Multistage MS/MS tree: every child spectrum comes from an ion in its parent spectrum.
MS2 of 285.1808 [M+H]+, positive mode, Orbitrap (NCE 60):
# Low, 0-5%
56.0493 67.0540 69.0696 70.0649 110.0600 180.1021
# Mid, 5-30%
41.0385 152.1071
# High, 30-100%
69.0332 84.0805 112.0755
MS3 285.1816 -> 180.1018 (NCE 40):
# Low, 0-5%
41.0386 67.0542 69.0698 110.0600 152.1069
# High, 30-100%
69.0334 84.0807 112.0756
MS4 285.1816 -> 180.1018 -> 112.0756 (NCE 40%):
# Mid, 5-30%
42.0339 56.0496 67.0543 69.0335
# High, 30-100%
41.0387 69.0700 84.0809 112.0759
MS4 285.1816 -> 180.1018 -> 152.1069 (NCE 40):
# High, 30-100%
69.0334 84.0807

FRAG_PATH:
C14H25N2O4+ -(C4H11NO2)-> C10H14NO2+ -(C4H4O)-> C6H10NO+
C14H25N2O4+ -(C4H11NO2)-> C10H14NO2+ -(CO)-> C9H14NO+
{"formula": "C14H24N2O4", "name": "1-cyclopropanecarbonyl-N-(2,3-dihydroxy-2-methylpropyl)piperidine-3-carboxamide", "smiles": "CC(O)(CO)CNC(=O)C1CCCN(C(=O)C2CC2)C1"}
